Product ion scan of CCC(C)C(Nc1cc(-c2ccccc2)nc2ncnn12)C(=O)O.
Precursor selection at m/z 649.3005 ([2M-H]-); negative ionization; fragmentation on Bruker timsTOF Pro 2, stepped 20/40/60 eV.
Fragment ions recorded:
195.068	76
210.079	7
223.086	3
280.157	11
324.147	100
Ion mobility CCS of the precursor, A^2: 250.5
